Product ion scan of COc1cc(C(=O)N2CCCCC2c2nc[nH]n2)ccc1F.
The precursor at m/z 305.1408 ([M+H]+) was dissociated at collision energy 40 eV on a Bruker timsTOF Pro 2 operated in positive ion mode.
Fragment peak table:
30-100%: 153.0355, 125.0405
5-30%: 95.0298, 77.0388
0-5%: 110.0171, 97.0453
